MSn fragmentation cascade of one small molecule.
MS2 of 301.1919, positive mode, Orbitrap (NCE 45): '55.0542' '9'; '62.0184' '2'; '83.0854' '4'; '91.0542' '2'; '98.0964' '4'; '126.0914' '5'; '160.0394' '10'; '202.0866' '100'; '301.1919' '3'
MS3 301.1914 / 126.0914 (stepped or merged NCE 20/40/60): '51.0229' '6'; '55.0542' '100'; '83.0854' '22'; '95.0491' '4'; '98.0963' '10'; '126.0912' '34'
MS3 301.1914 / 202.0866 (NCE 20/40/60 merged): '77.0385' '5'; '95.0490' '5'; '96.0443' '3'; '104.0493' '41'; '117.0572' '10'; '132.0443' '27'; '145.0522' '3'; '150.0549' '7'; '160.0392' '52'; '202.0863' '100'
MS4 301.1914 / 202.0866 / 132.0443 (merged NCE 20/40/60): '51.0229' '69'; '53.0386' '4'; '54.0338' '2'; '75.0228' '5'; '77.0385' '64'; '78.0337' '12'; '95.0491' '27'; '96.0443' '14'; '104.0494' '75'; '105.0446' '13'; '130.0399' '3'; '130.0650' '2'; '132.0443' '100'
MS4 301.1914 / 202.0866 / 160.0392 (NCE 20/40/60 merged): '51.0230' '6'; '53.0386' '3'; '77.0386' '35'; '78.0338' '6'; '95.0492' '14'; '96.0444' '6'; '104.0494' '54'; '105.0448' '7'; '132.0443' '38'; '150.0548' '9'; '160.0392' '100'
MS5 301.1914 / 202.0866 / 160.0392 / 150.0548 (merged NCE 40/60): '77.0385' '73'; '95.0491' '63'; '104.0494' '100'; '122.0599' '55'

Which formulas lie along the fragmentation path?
C18H25N2O2+, minus C11H13NO gives C7H12NO+
C18H25N2O2+, minus C6H13N gives C12H12NO2+, minus C4H6O gives C8H6NO+
C18H25N2O2+, minus C6H13N gives C12H12NO2+, minus C3H6 gives C9H6NO2+
ADDUCT: [M+H]+
FORMULA: C18H24N2O2
SMILES: CCCN1C(=O)Cc2cc(C(=O)N3CCCCCC3)ccc21
NAME: 5-(AZEPANE-1-CARBONYL)-1-PROPYL-2,3-DIHYDRO-1H-INDOL-2-ONE
